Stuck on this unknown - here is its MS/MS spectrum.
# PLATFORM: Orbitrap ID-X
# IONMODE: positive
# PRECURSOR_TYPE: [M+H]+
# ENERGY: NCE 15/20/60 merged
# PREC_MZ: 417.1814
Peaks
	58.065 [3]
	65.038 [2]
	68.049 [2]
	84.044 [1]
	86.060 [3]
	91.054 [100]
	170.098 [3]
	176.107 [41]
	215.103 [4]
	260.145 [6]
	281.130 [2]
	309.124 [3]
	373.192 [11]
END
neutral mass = 416.1748
precursor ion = C22H26FN2O5+
fragments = 373.192 C21H26FN2O3+, 215.103 C9H15N2O4+, 176.107 C11H14NO+, 91.054 C7H7+, 86.060 C4H8NO+
neutral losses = CO2 (carbon dioxide) to 373.192
diagnostic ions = 91.054 = benzyl/tropylium
formula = C22H25FN2O5
rdbe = 11
groups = amide, alcohol, carbamate, benzene ring, pyrrolidine, aryl fluoride
smiles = CN(CCOc1ccccc1F)C(=O)C1CC(O)CN1C(=O)OCc1ccccc1
